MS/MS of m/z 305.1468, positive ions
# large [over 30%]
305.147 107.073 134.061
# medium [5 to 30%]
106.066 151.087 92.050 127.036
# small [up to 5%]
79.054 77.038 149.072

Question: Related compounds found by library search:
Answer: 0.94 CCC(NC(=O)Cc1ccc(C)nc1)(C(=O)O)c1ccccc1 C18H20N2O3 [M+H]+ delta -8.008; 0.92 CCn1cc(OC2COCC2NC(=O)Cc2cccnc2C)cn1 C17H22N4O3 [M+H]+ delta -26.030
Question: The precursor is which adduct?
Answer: [M+H]+
Question: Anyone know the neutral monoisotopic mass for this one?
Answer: 304.1387
Question: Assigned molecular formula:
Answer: C17H18F2N2O
Question: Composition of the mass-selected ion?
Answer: C17H19F2N2O+
Question: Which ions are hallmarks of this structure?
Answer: 77.038 = phenyl
Question: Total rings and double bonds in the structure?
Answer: 9
Question: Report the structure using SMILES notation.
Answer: CCC(NC(=O)Cc1ccc(C)nc1)c1cc(F)ccc1F
Question: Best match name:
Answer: N-[1-(2,5-difluorophenyl)propyl]-2-(6-methylpyridin-3-yl)acetamide
Question: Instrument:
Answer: Bruker timsTOF Pro 2
Question: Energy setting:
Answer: 20/40/60 eV combined
Question: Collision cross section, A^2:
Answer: 177.7
